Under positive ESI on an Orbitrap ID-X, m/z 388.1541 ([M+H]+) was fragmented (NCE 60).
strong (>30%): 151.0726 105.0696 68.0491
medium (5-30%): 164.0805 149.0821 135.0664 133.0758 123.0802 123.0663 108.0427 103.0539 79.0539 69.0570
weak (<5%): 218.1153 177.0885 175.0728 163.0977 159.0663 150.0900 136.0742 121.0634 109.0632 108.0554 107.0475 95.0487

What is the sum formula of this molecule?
C17H21N7O2S
Which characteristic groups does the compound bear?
aniline nitrogen; sulfonamide; benzene ring; piperazine; pyrimidine
What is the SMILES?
Cc1ccc(S(=O)(=O)N2CCN(c3ncnc4c3nnn4C)CC2)c(C)c1
